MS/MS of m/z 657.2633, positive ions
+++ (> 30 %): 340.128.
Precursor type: [2M+Na]+
Monoisotopic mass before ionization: 317.1376
Elemental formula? C16H19N3O4
Which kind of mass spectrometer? Bruker timsTOF Pro 2
Collision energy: 20 eV
CCS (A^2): 261.7
